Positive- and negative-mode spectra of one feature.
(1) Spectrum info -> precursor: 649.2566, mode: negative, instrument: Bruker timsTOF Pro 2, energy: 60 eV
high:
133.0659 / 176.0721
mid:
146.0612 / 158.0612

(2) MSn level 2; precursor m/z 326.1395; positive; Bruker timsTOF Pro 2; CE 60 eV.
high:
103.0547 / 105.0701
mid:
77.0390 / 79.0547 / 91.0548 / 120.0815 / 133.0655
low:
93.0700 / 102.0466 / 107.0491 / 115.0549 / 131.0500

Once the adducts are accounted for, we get 325.1319 from 649.2566 as [2M-H]-; 325.1322 from 326.1395 as [M+H]+.
Molecular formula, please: C19H19NO4. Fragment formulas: from the [2M-H]- precursor, 176.0721 C10H10NO2-, 158.0612 C10H8NO-, 146.0612 C9H8NO-, 133.0659 C9H9O-. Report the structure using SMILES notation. O=C(NCC(C(=O)O)c1ccccc1)C1COc2ccccc2C1.
